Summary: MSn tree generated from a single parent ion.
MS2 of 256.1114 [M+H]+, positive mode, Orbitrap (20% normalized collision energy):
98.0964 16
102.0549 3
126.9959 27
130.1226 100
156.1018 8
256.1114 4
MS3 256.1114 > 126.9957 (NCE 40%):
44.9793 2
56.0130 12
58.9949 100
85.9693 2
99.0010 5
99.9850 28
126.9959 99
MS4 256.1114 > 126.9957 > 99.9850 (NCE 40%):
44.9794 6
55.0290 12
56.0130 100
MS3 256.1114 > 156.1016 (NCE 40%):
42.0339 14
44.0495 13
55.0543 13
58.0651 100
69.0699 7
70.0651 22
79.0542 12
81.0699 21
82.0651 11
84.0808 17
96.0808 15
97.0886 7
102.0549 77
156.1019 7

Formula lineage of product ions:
C11H18N3O2S+ -(C7H15NO)-> C4H3N2OS+ -(CHN)-> C3H2NOS+
C11H18N3O2S+ -(C3H4N2S)-> C8H14NO2+
{"formula": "C11H17N3O2S", "smiles": "COC1CCCN(C(=O)Nc2nccs2)CC1"}
